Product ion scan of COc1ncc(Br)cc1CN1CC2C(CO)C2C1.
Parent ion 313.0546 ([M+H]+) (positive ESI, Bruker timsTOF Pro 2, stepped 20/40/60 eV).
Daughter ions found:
313.055 74 C13H18BrN2O2+
199.971 100 C7H7BrNO+
187.971 6 C6H7BrNO+
171.976 17 C6H7BrN+
169.961 92 C6H5BrN+
142.950 8
112.076 2 C6H10NO+
94.065 2 C6H8N+
93.058 7 C6H7N+
91.042 20 C6H5N+
90.035 12 C6H4N+
CCS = 164.0
